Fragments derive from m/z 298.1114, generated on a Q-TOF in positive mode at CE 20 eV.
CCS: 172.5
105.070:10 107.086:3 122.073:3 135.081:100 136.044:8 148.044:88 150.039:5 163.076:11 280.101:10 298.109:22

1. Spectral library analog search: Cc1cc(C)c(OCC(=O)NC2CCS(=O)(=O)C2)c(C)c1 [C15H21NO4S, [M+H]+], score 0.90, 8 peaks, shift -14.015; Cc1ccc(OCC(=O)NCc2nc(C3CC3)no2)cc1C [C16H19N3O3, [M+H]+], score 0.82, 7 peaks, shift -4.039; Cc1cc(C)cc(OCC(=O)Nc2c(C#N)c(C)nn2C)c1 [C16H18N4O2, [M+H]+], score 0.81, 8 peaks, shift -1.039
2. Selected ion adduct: [M+H]+
3. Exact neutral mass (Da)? 297.1035
4. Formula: C14H19NO4S
5. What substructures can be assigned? amide; sulfone; benzene ring
6. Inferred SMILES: Cc1ccc(OCC(=O)NC2CCS(=O)(=O)C2)c(C)c1
